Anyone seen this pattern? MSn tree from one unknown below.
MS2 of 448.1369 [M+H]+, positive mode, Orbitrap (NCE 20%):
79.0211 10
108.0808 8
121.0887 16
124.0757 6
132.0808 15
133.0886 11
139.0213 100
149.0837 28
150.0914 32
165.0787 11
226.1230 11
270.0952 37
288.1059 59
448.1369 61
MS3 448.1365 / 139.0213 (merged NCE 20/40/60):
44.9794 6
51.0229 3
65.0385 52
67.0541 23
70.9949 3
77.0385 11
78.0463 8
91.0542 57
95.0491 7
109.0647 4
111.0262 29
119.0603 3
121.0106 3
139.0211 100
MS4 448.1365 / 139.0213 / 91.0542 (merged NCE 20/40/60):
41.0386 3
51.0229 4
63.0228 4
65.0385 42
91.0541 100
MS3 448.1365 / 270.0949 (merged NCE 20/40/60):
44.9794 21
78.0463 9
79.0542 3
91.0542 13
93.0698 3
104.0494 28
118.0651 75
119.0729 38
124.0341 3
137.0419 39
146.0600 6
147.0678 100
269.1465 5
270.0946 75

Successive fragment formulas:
C21H26N3O4S2+, minus C14H19N3O3S gives C7H7OS+, minus OS gives C7H7+
C21H26N3O4S2+, minus C5H10N2O3S gives C16H16NOS+
Q: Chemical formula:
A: C21H25N3O4S2
Q: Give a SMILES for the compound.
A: Cc1ccc(S(=O)(=O)N(C)c2c(C)ccc(S(=O)(=O)n3nc(C)cc3C)c2C)cc1
